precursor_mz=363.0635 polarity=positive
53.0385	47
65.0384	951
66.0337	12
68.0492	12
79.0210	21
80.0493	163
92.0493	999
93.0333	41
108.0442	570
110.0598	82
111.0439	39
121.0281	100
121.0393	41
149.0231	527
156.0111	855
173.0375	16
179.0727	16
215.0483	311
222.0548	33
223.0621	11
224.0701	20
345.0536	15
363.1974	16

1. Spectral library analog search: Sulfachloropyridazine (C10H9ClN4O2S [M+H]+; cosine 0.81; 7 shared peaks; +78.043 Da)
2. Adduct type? [M+H]+
3. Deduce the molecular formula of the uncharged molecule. C16H14N2O6S
4. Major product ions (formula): 215.0483 C8H11N2O3S+; 156.0111 C6H6NO2S+; 149.0231 C8H5O3+; 121.0281 C7H5O2+; 92.0493 C6H6N+
5. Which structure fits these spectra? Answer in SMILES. CC(=O)NS(=O)(=O)c1ccc(NC(=O)c2ccccc2C(=O)O)cc1
6. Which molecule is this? Phthalylsulfacetamide
7. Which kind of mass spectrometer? Orbitrap ID-X, MSn scans merged into one pseudo-MS2
8. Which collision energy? NCE 15/20/40/60 merged
